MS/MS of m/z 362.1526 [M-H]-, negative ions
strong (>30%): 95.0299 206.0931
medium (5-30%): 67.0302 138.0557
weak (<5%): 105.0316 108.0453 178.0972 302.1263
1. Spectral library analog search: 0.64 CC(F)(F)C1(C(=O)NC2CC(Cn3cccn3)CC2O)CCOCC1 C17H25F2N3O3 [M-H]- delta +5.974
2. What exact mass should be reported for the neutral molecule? 363.1594
3. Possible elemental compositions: C18H22FN3O4 (+1.2 ppm), C10H26FN5O6S (+3.0 ppm), C12H23FN7O3P (+4.1 ppm), C12H24F3N3O6 (-5.1 ppm), C14H18FN9O2 (+8.6 ppm); 67 CHNOPSFCl formulas within 10 ppm
4. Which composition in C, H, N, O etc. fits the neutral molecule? C18H22FN3O4
5. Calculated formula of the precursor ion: C18H21FN3O4-
6. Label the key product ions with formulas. 206.0931 C10H12N3O2-; 178.0972 C9H12N3O-; 138.0557 C7H8NO2-; 95.0299 C6H4F-; 67.0302 C3H3N2-
7. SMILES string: COc1ccc(F)c(C(=O)NC2CC(Cn3cccn3)CC2O)c1OC
8. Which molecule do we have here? rac-6-fluoro-N-[(1R,2R)-2-hydroxy-4-[(1H-pyrazol-1-yl)methyl]cyclopentyl]-2,3-dimethoxybenzamide
9. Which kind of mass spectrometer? Bruker timsTOF Pro 2
10. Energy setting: stepped 20/40/60 eV
11. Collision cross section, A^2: 189.0
